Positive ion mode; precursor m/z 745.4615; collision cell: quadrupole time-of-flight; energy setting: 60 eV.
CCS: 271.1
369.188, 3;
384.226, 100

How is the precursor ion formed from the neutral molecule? [2M+Na]+
Which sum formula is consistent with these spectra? C20H31N3O3
Annotated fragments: 384.226 C20H31N3NaO3+
Degree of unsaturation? 7
